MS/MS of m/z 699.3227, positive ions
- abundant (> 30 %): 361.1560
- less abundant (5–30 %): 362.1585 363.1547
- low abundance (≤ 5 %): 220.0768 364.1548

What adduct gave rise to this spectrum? [2M+Na]+
Neutral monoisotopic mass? 338.1664
Composition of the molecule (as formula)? C17H26N2O3S
Please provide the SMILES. COc1cc(CN(C)C(=O)NCCC2CCCO2)ccc1SC
Which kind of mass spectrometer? Bruker timsTOF Pro 2
Energy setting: 20/40/60 eV combined
Collision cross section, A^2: 257.7
